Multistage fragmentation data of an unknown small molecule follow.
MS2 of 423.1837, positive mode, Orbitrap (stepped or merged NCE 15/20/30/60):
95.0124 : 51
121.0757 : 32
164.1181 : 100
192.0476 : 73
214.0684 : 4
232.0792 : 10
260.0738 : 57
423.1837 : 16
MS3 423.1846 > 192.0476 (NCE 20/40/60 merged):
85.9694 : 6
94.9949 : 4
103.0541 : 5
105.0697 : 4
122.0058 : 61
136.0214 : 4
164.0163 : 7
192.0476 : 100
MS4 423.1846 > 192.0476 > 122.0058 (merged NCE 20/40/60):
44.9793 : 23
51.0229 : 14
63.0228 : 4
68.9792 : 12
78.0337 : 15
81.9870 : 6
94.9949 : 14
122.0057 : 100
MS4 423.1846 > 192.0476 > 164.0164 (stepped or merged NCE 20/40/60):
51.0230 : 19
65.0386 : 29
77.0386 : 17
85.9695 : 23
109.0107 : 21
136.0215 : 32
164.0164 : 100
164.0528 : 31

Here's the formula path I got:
C23H27N4O2S+ -(C13H17N3O)-> C10H10NOS+ -(C2H4)-> C8H6NOS+
{"adduct": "[M+H]+", "formula": "C23H26N4O2S", "smiles": "O=C(Nc1sc2c(c1CN1CCN(c3ccccn3)CC1)CCCC2)c1ccco1"}
